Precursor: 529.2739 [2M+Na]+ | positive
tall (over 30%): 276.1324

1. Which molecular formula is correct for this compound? C12H19N3O3
2. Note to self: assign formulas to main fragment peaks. 276.1324 C12H19N3NaO3+
3. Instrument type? Bruker timsTOF Pro 2
4. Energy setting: 20 eV
5. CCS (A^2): 242.4
